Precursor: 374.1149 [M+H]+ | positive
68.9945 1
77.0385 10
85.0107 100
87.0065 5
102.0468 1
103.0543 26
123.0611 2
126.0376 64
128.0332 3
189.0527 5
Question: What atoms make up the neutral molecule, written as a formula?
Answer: C16H18F3N3O2S
Question: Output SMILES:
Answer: Cc1nc(CNC(=O)NC(C)c2ccc(OC(F)(F)F)cc2)c(C)s1
Question: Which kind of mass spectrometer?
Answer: Bruker timsTOF Pro 2
Question: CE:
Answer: 60 eV
Question: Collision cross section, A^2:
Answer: 182.6
